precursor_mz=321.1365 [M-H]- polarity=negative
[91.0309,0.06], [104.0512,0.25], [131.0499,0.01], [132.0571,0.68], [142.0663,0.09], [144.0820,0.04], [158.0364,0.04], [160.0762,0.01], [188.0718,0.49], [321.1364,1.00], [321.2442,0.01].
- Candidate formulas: C12H24Cl2N6 (-0.5 ppm), C9H20FN8O2P (+2.1 ppm), C18H18N4O2 (+2.5 ppm), C16H23N2O3P (-2.6 ppm), C10H22F4N4OS (-3.9 ppm); 38 CHNOPSFCl formulas within 10 ppm
- Predicted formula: C18H18N4O2
- MS2 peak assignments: 188.0718 C11H10NO2-, 158.0364 C8H4N3O-, 144.0820 C10H10N-, 142.0663 C10H8N-, 132.0571 C7H6N3-, 104.0512 C7H6N-
- Groups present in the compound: amide, benzene ring, pyrazole
- What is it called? 2-[(2,6-dimethylphenyl)formamido]-N-(2H-indazol-6-yl)acetamide
- Resolved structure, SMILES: Cc1cccc(C)c1C(=O)NCC(=O)Nc1ccc2c[nH]nc2c1
- MS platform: Bruker timsTOF Pro 2
- Collision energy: stepped 20/40/60 eV
- CCS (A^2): 184.9
